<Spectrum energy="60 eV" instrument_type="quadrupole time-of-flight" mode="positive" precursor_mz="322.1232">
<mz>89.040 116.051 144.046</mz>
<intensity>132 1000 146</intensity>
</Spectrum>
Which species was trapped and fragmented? [M+H]+. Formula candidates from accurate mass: C15H19N3O3S (+3.8 ppm), C11H23Cl2F2N3O (-8.4 ppm), C14H18F3NO4 (-8.9 ppm); 53 CHNOPSFCl formulas within 10 ppm. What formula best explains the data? C15H19N3O3S. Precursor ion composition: C15H20N3O3S+. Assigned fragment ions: 144.046 C9H6NO+, 116.051 C8H6N+. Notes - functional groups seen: amide, sulfonamide, benzene ring, indole, pyrrolidine. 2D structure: CCNS(=O)(=O)C1CCN(C(=O)c2cccc3cc[nH]c23)C1. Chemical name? N-ethyl-1-(1H-indole-7-carbonyl)pyrrolidine-3-sulfonamide.
